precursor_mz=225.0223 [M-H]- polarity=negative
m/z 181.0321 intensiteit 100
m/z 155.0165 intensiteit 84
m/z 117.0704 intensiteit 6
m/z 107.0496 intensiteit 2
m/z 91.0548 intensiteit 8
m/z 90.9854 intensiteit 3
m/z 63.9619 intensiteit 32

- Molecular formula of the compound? C10H10O4S
- Inferred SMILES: Cc1ccc2c(c1)CC(C(=O)O)S2(=O)=O
- Which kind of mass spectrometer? Orbitrap ID-X
- CE: NCE 20/30/60 merged
